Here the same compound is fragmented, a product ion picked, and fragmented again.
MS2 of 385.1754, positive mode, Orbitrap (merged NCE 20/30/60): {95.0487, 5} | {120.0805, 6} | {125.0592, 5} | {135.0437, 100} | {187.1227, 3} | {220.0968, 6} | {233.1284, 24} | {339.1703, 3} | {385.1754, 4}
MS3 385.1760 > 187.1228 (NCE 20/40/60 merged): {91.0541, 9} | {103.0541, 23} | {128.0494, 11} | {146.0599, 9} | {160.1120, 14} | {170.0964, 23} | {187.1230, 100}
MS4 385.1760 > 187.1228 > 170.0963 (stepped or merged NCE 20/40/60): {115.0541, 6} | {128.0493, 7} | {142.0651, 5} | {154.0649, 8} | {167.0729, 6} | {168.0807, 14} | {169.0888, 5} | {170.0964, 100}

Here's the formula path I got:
C21H25N2O5+ -(C9H10O5)-> C12H15N2+ -(H3N)-> C12H12N+
{"adduct": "[M+H]+", "formula": "C21H24N2O5", "smiles": "COc1ccc(C(=O)NCCCC(=O)NC(Cc2ccccc2)C(=O)O)cc1"}
